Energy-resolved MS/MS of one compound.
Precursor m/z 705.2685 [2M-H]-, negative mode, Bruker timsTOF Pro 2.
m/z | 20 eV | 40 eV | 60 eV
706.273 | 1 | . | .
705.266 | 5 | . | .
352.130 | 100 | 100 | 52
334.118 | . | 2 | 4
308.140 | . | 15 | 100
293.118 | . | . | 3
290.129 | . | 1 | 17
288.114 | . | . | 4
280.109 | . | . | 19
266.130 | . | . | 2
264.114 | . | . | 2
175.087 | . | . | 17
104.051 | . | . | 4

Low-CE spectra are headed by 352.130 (C19H18N3O4-); high-CE spectra are headed by 308.140 (C18H18N3O2-).
FRAGMENTS	352.130 C19H18N3O4-, 308.140 C18H18N3O2-, 290.129 C18H16N3O-, 280.109 C16H14N3O2-, 175.087 C10H11N2O-
FORMULA	C19H19N3O4
SMILES	c1c(C(=O)NCc2ccc(C(=O)O)cc2)ccc2c1NC(=O)CCN2C
